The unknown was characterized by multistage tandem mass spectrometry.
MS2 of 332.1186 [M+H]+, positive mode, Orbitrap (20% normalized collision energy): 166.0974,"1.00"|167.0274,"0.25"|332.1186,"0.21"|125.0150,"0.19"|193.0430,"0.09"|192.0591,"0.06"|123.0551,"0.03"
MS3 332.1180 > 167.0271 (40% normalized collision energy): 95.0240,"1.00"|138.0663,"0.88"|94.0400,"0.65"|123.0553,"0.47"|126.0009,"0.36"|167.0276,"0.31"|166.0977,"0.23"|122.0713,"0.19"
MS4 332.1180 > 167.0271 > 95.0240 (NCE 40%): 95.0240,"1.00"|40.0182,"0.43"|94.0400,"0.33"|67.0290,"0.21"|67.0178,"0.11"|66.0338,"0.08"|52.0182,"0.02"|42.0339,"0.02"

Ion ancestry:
C15H18N5O2S+ -(C8H11N3O)-> C7H7N2OS+ -(C3H4S)-> C4H3N2O+
Question: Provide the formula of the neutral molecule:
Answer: C15H17N5O2S
Question: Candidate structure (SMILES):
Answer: CCn1nccc1C(=O)NCCn1c(C)nc2sccc2c1=O
